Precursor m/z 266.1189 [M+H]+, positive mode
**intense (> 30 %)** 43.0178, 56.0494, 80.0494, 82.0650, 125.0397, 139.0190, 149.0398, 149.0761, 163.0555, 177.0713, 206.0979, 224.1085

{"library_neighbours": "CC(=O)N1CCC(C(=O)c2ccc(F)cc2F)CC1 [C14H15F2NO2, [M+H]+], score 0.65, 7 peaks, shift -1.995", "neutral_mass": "265.1114", "candidate_formulas": "C14H16FNO3 (+0.8 ppm), C11H17F2NO4 (-3.5 ppm), C9H20ClN5S (-4.4 ppm); 9 CHNOPSFCl formulas within 5 ppm", "formula": "C14H16FNO3", "precursor_ion": "C14H17FNO3+", "fragments": "206.0979 C12H13FNO+, 177.0713 C11H10FO+, 163.0555 C10H8FO+, 139.0190 C7H4FO2+, 125.0397 C7H6FO+, 80.0494 C5H6N+, 56.0494 C3H6N+, 43.0178 C2H3O+", "groups": "amide, ketone, phenol, benzene ring, piperidine, aryl fluoride", "smiles": "C1CC(C(=O)c2cc(F)ccc2O)CCN1C(C)=O", "instrument": "Orbitrap ID-X", "collision_energy": "60% (normalized)"}
